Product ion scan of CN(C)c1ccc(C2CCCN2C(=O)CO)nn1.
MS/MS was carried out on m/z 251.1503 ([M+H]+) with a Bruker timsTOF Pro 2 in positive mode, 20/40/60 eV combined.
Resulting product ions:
strong: 251.1512 176.1193 | medium: 161.0957 160.0880 133.0788 131.0619 118.0533
